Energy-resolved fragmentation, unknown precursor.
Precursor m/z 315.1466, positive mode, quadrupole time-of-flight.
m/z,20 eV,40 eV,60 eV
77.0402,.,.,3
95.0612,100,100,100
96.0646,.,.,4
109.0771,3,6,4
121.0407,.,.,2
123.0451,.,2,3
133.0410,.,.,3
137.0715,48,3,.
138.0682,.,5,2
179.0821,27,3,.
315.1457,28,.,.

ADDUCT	[M+H]+
FORMULA	C16H18N4O3
SMILES	COc1ccc(-c2noc(CCc3cnn(C)c3)n2)c(OC)c1
NAME	3-(2,4-dimethoxyphenyl)-5-[2-(1-methyl-1H-pyrazol-4-yl)ethyl]-1,2,4-oxadiazole
